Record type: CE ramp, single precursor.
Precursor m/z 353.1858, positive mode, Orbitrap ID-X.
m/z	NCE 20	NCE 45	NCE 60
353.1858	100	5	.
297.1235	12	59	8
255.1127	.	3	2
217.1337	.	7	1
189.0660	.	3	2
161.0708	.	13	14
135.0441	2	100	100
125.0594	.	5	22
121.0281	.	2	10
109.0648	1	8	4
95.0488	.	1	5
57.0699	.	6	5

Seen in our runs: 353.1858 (C21H25N2O3+) tops the low-energy scan, 135.0441 (C8H7O2+) tops the high-energy scan.
Give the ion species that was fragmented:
[M+H]+
What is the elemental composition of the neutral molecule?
C21H24N2O3
Any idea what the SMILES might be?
COc1cccc(C(=O)Nc2ccc3c(c2)CCC(=O)N3CC(C)C)c1
